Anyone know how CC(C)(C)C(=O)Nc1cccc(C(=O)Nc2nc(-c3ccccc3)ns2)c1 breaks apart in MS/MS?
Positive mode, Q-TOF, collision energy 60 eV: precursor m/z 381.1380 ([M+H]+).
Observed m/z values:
Dominant (> 30 %): 176.108 [C11H14NO+], 204.103 [C12H14NO2+]. Intermediate (5–30 %): 92.050 [C6H6N+], 120.045 [C7H6NO+], 131.086, 134.096 [C9H12N+], 161.084.
Ion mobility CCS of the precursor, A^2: 201.4
